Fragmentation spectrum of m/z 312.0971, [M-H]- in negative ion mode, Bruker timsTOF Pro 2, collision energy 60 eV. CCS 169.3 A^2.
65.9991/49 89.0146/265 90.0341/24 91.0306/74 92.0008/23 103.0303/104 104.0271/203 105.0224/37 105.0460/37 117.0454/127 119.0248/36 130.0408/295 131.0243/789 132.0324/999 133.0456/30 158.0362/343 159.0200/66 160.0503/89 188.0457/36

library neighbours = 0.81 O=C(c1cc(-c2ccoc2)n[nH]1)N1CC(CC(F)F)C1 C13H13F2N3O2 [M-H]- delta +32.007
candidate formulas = C9H20N3O7P (+1.6 ppm), C14H14F3N3O2 (+1.8 ppm), C9H15N9O2S (-8.2 ppm); 46 CHNOPSFCl formulas within 10 ppm
formula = C14H14F3N3O2
fragments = 158.0362 C8H4N3O-; 132.0324 C7H4N2O-; 131.0243 C7H3N2O-; 130.0408 C7H4N3-; 117.0454 C7H5N2-
rdbe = 8
groups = amide; furan; pyrazole; trifluoromethyl
smiles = CC1(CC(F)(F)F)CN(C(=O)c2c[nH]nc2-c2ccoc2)C1
